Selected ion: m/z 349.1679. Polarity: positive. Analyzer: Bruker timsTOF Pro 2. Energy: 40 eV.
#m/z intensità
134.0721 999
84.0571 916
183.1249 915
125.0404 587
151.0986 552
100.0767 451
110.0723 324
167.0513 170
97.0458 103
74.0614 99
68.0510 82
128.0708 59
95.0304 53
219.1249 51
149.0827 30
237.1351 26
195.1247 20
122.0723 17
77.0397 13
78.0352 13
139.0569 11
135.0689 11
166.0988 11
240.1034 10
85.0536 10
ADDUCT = [M+H]+
FORMULA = C17H21FN4O3
RDBE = 9
GROUPS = amide, methoxy, benzene ring, pyrrolidine, aryl fluoride
SMILES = COC1CC(c2nc(C)n[nH]2)N(C(=O)CCOc2ccccc2F)C1
